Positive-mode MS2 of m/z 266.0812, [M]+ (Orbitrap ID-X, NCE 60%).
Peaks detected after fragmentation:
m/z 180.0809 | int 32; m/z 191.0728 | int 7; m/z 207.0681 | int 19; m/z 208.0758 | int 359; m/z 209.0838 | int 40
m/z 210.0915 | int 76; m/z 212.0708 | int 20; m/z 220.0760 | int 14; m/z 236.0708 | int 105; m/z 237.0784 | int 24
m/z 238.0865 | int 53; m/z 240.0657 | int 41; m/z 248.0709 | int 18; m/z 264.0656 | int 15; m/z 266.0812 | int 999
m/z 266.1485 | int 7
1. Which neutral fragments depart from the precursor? C2H2 (acetylene) to 240.0657, CO (carbon monoxide) to 238.0865, CH2O (formaldehyde) to 236.0708
2. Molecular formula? C16H12NO3+
3. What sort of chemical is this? Organoheterocyclic compounds > Quinolines and derivatives
4. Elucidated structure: c12c3cc(O)cc1c1cc4c(cc1c[n+]2CC3)OCO4
5. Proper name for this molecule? Ungeremine
